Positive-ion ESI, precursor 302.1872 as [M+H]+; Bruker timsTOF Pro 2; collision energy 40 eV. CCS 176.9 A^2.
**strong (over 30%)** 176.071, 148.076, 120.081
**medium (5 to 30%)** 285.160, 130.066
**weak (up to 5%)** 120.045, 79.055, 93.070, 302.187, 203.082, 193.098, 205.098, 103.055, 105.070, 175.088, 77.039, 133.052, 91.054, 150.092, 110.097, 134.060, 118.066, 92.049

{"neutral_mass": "301.1790", "precursor_ion": "C17H24N3O2+", "formula": "C17H23N3O2", "groups": "amide; primary amine; pyridine; pyrrolidine", "smiles": "NC12CCCC1CN(C(=O)c1cc(=O)[nH]c3c1CCCC3)C2"}
